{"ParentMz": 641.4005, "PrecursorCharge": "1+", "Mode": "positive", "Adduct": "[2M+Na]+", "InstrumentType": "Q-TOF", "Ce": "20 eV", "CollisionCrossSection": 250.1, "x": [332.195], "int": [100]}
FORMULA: C16H27N3O3
FRAGMENTS: 332.195 C16H27N3NaO3+
